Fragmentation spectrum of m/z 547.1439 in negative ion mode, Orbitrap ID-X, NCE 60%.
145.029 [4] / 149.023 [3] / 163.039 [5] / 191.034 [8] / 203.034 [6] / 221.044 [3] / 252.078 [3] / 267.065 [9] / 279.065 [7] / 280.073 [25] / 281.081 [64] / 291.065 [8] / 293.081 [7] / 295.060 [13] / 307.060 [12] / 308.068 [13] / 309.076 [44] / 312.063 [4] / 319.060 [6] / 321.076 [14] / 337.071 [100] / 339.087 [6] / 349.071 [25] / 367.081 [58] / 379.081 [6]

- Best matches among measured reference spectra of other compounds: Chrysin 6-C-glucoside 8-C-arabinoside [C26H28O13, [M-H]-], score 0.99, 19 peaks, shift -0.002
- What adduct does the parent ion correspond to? [M-H]-
- Formula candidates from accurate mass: C23H31ClF2N4O3S2 (+3.2 ppm), C26H28O13 (-3.3 ppm), C20H27Cl2F5N6O2 (+3.5 ppm); 329 CHNOPSFCl formulas within 5 ppm
- Based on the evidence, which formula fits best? C26H28O13
- Identify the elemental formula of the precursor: C26H27O13-
- For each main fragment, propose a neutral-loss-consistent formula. 367.081 C20H15O7-, 337.071 C19H13O6-, 309.076 C18H13O5-, 281.081 C17H13O4-, 280.073 C17H12O4-
- Which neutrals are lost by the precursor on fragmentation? C6H12O6 (a hexose) to 367.081
- Pathway/superclass/class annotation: Shikimates and Phenylpropanoids / Flavonoids
- Translate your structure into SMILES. O=c1cc(-c2ccccc2)oc2c(C3OC(CO)C(O)C(O)C3O)c(O)c(C3OCC(O)C(O)C3O)c(O)c12
- So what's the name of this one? Chrysin 6-C-arabinoside 8-C-glucoside
